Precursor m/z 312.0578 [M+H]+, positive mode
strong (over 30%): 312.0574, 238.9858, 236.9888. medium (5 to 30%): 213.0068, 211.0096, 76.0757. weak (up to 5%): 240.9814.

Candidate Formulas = C13H14ClN3O2S (+3.2 ppm), C13H8F3N3O3 (-4.0 ppm), C15H12ClF2NO2 (-6.2 ppm), C12H13ClF3NO3 (-9.9 ppm); 72 CHNOPSFCl formulas within 10 ppm
Formula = C13H14ClN3O2S
Precursor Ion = C13H15ClN3O2S+
Rdbe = 8
Groups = alcohol, urea, pyridine, thiophene, aryl chloride
Smiles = c1(NC(=O)NC(C)CO)cccnc1-c1ccc(Cl)s1
Instrument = Bruker timsTOF Pro 2
Collision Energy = 20 eV
Ccs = 169.2
